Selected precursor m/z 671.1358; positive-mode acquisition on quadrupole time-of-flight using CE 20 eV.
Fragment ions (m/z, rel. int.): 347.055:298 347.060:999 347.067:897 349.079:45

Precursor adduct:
[2M+Na]+
Molecular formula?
C15H11F3N2O3
RDB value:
10
